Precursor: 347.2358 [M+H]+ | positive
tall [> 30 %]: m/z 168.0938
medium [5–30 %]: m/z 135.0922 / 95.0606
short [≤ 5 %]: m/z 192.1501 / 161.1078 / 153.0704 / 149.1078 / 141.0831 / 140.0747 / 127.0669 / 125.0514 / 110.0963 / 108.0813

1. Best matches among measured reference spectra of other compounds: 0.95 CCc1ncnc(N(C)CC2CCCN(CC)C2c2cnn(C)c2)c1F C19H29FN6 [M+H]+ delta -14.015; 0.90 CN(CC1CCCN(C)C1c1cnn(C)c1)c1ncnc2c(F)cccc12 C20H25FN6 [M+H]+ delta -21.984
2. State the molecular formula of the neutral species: C18H27FN6
3. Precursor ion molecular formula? C18H28FN6+
4. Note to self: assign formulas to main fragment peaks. 192.1501 C11H18N3+, 168.0938 C8H11FN3+, 135.0922 C8H11N2+, 127.0669 C6H8FN2+, 95.0606 C5H7N2+
5. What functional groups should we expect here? tertiary amine, piperidine, pyrazole, pyrimidine, aryl fluoride
6. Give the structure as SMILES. CCc1ncnc(N(C)CC2CCCN(C)C2c2cnn(C)c2)c1F
7. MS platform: Bruker timsTOF Pro 2
8. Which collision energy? 40 eV
9. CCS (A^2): 183.0
